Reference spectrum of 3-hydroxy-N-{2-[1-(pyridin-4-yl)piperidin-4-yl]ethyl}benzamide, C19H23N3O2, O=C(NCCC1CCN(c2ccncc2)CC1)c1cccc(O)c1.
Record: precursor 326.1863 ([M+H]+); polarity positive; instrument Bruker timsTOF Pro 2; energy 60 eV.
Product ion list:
107.061	100% (C6H7N2+)
121.029	57% (C7H5O2+)
93.034	49% (C6H5O+)
79.042	30% (C5H5N+)
133.077	23% (C8H9N2+)
147.092	21% (C9H11N2+)
189.139	20% (C12H17N2+)
121.077	19% (C7H9N2+)
175.123	17% (C11H15N2+)
161.107	14% (C10H13N2+)
80.050	14% (C5H6N+)
106.066	13% (C7H8N+)
94.053	10% (C5H6N2+)
95.061	10% (C5H7N2+)
94.065	8% (C6H8N+)
206.166	7% (C12H20N3+)
65.039	7% (C5H5+)
119.061	7% (C7H7N2+)
Ion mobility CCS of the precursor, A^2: 175.1
